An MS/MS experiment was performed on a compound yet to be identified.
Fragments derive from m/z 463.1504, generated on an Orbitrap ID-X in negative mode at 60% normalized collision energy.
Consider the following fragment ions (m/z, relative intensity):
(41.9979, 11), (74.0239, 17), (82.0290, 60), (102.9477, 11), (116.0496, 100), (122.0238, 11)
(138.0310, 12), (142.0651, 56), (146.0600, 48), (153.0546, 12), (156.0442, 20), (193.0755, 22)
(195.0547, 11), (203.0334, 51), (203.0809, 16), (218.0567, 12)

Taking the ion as [M-H]-, the neutral mass is 463.1504 + 1.0073 = 464.1577 Da.
150 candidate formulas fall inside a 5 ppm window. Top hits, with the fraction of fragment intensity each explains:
C20H25ClN6O5 +0.4 ppm, 98%
C19H25N6O6P +0.8 ppm, 98%
C23H26F2N2O4S -1.0 ppm, 98%
C17H27F2N6O3PS +1.2 ppm, 98%
C25H24N2O7 -1.5 ppm, 98%
Tie-break: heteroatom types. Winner C25H24N2O7 (-1.5 ppm, RDBE 15); runner-up C20H25ClN6O5 needs more element kinds.
Main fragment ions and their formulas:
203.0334 C11H7O4-, loss of C14H16N2O3
193.0755 C13H9N2-, loss of C12H14O7
142.0651 C10H8N-, loss of C15H15NO7
116.0496 C8H6N-, loss of C17H17NO7
82.0290 C4H4NO-, loss of C21H19NO6
The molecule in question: EiM07-20344 (C25H24N2O7), SMILES COc1cc(OC)c2c(C)c(CC(=O)NC(Cc3c[nH]c4ccccc34)C(=O)O)c(=O)oc2c1.
